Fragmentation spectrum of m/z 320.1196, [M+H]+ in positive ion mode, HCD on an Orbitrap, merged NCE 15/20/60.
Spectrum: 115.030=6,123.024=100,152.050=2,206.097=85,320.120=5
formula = C16H15F2N3O2
smiles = O(c1ncc(F)cn1)C1CCN(C(=O)c2ccccc2F)CC1
